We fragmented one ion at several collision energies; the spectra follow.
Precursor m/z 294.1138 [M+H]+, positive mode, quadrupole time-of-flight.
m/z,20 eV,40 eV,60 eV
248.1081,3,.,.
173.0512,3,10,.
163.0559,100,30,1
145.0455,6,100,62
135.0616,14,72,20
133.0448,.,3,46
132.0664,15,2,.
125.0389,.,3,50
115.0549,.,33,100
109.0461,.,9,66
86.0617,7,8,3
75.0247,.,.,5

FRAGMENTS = 163.0559 C10H8FO+, 145.0455 C10H6F+, 135.0616 C9H8F+, 133.0448 C9H6F+, 132.0664 C5H10NO3+, 125.0389 C10H5+, 109.0461 C7H6F+
FORMULA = C15H16FNO4
SMILES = O=C(O)C1COCCN1C(=O)C1CC1c1ccc(F)cc1
